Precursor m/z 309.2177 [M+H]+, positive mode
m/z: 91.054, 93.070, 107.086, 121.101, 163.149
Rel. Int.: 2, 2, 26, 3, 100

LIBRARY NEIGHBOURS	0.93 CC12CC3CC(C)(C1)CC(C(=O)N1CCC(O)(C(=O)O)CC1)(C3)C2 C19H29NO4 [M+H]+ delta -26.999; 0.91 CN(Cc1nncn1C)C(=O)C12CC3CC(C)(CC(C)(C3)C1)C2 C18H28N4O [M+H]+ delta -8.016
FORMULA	C17H28N2O3
FRAGMENTS	163.149 C12H19+; 121.101 C9H13+; 107.086 C8H11+
GROUPS	amide; methoxy
SMILES	COCC(NC(=O)C12CC3CC(C)(CC(C)(C3)C1)C2)C(N)=O
INSTRUMENT	Bruker timsTOF Pro 2
COLLISION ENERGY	40 eV
CCS	176.3
